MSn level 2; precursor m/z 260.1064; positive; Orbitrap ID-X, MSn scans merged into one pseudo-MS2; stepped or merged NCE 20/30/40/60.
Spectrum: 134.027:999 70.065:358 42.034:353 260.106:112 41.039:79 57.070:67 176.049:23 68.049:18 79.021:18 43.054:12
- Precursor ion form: [M+H]+
- Neutral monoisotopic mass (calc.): 259.0991
- Which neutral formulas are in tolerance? C10H17N3O3S (+0.2 ppm), C8H11F2N7O (-0.7 ppm), C10H14F5NO (-1.7 ppm), C8H19FNO5P (+2.5 ppm), C11H10FN7 (+3.7 ppm); 12 CHNOPSFCl formulas within 5 ppm
- Best-fit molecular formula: C10H17N3O3S
- Annotate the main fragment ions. 134.027 C4H8NO2S+, 70.065 C4H8N+, 42.034 C2H4N+
- List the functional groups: sulfonamide
- Translate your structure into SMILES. C(C)(C)(C)c1nc(CN2CCCS2(=O)=O)no1
